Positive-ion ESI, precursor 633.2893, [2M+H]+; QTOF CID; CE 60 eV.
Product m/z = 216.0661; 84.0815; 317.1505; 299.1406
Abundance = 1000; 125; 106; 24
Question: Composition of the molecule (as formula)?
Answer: C17H20N2O4
Question: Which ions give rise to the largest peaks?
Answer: 317.1505 C17H21N2O4+; 216.0661 C12H10NO3+; 84.0815 C5H10N+
Question: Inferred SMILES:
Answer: O=C1CC(Cc2ccc(C(=O)N3CCCC3CO)cc2)C(=O)N1
